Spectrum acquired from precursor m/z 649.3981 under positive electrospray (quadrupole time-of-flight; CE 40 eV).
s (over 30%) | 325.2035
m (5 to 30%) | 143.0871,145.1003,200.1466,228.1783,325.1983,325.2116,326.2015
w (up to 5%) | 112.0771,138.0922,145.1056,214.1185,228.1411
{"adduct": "[2M+H]+", "neutral_mass": "324.1950", "formula": "C19H24N4O", "fragments": "325.2035 C19H25N4O+, 145.1003 C11H13+, 143.0871 C11H11+, 112.0771 C6H10NO+", "groups": "amide, benzene ring", "smiles": "Cc1ccccc1C1CC(N(C(=O)C(C)n2cncn2)C2CC2)C1", "name": "N-cyclopropyl-N-[3-(2-methylphenyl)cyclobutyl]-2-(1H-1,2,4-triazol-1-yl)propanamide"}
